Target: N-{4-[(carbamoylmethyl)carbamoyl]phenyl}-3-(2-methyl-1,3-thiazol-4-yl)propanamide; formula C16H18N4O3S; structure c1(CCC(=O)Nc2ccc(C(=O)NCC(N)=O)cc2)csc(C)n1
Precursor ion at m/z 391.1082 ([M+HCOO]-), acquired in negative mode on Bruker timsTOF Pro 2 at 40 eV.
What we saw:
-----
[92.051,9]
[99.020,59]
[126.038,42]
[147.056,10]
[192.079,38]
[218.055,40]
[300.079,18]
[345.102,100]
-----
Ion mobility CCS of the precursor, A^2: 265.3
